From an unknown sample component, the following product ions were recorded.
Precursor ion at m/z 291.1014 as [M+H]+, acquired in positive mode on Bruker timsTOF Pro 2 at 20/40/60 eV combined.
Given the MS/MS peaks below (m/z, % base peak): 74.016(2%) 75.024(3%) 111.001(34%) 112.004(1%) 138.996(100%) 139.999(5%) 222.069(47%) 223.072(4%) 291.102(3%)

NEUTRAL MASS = 290.0934
PRECURSOR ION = C14H16ClN4O+
FRAGMENTS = 222.069 C12H13ClNO+; 138.996 C7H4ClO+; 111.001 C6H4Cl+
FORMULA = C14H15ClN4O
RDBE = 9
GROUPS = amide; benzene ring; piperidine; aryl chloride
SMILES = C1(n2ccnn2)CCCN(C(=O)c2ccccc2Cl)C1
